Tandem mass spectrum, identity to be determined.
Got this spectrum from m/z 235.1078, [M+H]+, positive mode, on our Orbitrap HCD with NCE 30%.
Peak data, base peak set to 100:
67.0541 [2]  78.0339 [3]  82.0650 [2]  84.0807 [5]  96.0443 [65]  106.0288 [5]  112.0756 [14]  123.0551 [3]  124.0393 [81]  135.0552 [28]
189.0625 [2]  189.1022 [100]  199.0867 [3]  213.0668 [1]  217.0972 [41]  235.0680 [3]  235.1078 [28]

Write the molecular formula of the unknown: C12H14N2O3. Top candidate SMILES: O=C(O)C1CCN(C(=O)c2ccccn2)CC1.
